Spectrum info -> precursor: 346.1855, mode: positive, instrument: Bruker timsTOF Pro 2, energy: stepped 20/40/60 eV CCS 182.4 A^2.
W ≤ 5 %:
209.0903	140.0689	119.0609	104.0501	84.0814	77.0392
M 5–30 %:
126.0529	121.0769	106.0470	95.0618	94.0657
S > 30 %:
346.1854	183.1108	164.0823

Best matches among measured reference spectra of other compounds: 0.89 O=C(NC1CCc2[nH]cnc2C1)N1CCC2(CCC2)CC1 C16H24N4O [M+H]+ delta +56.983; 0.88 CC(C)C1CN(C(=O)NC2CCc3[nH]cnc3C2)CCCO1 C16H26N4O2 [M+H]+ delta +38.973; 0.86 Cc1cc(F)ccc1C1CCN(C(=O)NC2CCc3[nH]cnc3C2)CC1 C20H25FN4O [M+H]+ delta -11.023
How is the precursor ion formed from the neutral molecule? [M+H]+
Candidate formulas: C10H28N5O6P (+1.5 ppm), C15H22F3N5O (+1.7 ppm), C14H24FN5O4 (-8.7 ppm); 37 CHNOPSFCl formulas within 10 ppm
Elemental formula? C15H22F3N5O
Assigned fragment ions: 183.1108 C7H14F3N2+, 164.0823 C8H10N3O+, 126.0529 C4H7F3N+
Give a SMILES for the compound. CC1CN(C(=O)NC2CCc3[nH]cnc3C2)CCN1CC(F)(F)F
Compound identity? 3-methyl-N-(4,5,6,7-tetrahydro-1H-1,3-benzodiazol-5-yl)-4-(2,2,2-trifluoroethyl)piperazine-1-carboxamide
